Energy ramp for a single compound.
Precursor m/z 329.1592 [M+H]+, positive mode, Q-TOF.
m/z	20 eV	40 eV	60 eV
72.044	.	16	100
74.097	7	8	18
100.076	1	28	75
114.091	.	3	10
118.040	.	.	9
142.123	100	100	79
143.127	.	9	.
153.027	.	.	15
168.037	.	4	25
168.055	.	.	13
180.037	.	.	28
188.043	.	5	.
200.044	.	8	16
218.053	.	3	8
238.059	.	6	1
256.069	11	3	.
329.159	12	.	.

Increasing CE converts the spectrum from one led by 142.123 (C8H16NO+) to one led by 72.044 (C3H6NO+).
1. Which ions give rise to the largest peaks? 256.069 C11H9F3N3O+; 200.044 C8H5F3N3+; 180.037 C8H4F2N3+; 168.055 C10H6N3+; 168.037 C7H4F2N3+; 142.123 C8H16NO+; 114.091 C6H12NO+; 100.076 C5H10NO+
2. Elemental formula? C15H19F3N4O
3. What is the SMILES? CCN(CC)C(=O)CCCNc1nc(C(F)(F)F)ccc1C#N
4. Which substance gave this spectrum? 4-{[3-cyano-6-(trifluoromethyl)pyridin-2-yl]amino}-N,N-diethylbutanamide
